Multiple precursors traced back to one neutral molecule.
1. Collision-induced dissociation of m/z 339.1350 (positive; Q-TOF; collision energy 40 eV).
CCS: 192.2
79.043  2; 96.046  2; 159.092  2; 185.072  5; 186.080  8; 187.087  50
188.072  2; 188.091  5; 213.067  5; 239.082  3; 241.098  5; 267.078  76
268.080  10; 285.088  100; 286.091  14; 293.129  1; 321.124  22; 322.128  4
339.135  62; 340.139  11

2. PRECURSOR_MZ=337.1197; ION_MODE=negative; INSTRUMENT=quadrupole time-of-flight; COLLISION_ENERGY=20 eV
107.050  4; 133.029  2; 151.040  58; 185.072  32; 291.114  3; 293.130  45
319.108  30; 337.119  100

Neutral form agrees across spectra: 338.1277 from 339.1350 as [M+H]+; 338.1270 from 337.1197 as [M-H]-.
1. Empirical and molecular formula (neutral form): C19H18N2O4
2. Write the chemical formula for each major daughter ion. from the [M-H]- precursor, 319.108 C19H15N2O3-; 293.130 C18H17N2O2-; 185.072 C11H9N2O-; 151.040 C8H7O3-; 107.050 C7H7O-
3. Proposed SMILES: O=C(O)C1CC=CCC1C(=O)Nc1ccc(Oc2ccncc2)cc1
